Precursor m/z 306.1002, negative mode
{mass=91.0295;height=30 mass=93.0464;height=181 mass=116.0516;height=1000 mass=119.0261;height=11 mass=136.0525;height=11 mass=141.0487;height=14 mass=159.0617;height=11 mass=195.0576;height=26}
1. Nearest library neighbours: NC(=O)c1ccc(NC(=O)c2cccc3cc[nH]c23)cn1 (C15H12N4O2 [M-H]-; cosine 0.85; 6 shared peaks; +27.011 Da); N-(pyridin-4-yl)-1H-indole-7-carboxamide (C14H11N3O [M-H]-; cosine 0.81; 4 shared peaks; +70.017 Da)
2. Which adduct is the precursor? [M-H]-
3. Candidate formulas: C16H13N5O2 (+1.8 ppm), C8H17F4N5OS (-4.9 ppm), C9H18FN7S2 (+8.3 ppm), C7H16F3N5O5 (-9.4 ppm); 39 CHNOPSFCl formulas within 10 ppm
4. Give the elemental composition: C16H13N5O2
5. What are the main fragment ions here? 93.0464 C5H5N2-
6. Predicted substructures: amide; benzene ring; pyridine; pyrazole
7. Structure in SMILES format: NC(=O)c1cccc(NC(=O)c2ccccc2-n2cccn2)n1
8. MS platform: Bruker timsTOF Pro 2
9. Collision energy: 60 eV
10. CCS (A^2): 172.8
